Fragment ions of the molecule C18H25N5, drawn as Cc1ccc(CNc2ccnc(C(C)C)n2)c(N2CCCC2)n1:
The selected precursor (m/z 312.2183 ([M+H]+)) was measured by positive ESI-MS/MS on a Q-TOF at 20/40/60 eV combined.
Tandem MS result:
{"m_z": [175.123,106.066,77.040,79.055,160.100,173.108,312.219,145.077], "intensity": [100,24,8,6,3,3,3,2], "ion": ["C11H15N2+","C7H8N+","C6H5+","","C10H12N2+","C11H13N2+","C18H26N5+","C9H9N2+"]}
Collision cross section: 183.8
